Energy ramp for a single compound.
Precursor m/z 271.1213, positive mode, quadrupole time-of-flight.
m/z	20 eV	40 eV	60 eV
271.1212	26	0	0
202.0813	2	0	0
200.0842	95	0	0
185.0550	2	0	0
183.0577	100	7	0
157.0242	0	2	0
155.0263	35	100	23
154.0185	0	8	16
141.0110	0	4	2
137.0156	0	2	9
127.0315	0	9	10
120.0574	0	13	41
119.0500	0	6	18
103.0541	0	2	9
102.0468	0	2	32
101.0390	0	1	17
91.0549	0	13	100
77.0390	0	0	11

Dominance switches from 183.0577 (C10H12ClO+) to 91.0549 (C7H7+) across the collision energy range.
How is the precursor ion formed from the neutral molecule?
[M+H]+
Which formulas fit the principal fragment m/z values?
200.0842 C10H15ClNO+, 183.0577 C10H12ClO+, 155.0263 C8H8ClO+, 154.0185 C8H7ClO+, 127.0315 C7H8Cl+, 119.0500 C8H7O+, 102.0468 C8H6+, 101.0390 C8H5+
Elemental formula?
C13H19ClN2O2
Predicted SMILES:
CCOc1ccc(Cl)cc1CCNC(=O)CNC
